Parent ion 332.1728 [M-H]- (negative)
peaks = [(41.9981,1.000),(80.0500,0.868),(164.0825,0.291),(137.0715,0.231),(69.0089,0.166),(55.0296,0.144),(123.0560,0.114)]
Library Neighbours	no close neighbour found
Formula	C16H23N5O3
Groups	amide; lactam; pyrazole
Smiles	CC1=NNC(=O)C1CCNC(=O)c1nn(C)c2c1CC(C)OC2C
Instrument	Orbitrap ID-X
Collision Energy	NCE 60
